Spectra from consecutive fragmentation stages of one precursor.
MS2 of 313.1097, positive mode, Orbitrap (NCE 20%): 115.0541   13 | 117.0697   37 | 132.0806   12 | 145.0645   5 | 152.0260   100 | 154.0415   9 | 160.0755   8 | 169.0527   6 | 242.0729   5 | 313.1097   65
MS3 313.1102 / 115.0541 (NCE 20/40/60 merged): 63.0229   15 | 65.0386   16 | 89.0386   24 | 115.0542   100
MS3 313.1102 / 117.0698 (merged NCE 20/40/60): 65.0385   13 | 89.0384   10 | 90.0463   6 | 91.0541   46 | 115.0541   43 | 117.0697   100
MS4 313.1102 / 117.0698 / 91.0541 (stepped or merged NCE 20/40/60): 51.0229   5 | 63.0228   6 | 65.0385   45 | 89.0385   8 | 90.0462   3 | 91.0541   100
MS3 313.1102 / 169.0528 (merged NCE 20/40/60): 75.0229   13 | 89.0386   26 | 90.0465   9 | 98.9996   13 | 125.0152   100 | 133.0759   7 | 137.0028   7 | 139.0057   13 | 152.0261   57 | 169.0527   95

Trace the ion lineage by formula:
C18H18ClN2O+, minus C9H11ClN2O gives C9H7+
C18H18ClN2O+, minus C9H9ClN2O gives C9H9+, minus C2H2 gives C7H7+
C18H18ClN2O+, minus C10H8O gives C8H10ClN2+
Question: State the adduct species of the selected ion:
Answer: [M+H]+
Question: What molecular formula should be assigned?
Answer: C18H17ClN2O
Question: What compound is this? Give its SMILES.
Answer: CC(=NNC(=O)C1CC1c1ccccc1)c1ccccc1Cl
